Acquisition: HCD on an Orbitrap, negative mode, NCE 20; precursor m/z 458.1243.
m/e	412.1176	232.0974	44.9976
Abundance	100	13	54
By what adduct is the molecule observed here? [M+HCOO]-. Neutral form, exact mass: 413.1255. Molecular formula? C20H20ClN5O3. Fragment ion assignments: 412.1176 C20H19ClN5O3-, 44.9976 CHO2-. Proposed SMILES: O=C(NCc1ccc2c(c1)OCO2)C1CCCN(c2nnc3c(Cl)cccn23)C1. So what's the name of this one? N-[(2H-1,3-BENZODIOXOL-5-YL)METHYL]-1-{8-CHLORO-[1,2,4]TRIAZOLO[4,3-A]PYRIDIN-3-YL}PIPERIDINE-3-CARBOXAMIDE.
